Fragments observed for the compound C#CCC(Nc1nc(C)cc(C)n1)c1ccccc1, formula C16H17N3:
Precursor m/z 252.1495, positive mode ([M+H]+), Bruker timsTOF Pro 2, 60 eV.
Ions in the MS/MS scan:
67.0292 85 / 77.0387 125 <C6H5+> / 102.0466 97 <C8H6+> / 107.0609 154 <C6H7N2+> / 124.0877 68 <C6H10N3+> / 126.0471 68 <C10H6+> / 127.0547 359 <C10H7+> / 128.0625 1000 <C10H8+>
CCS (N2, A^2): 157.1
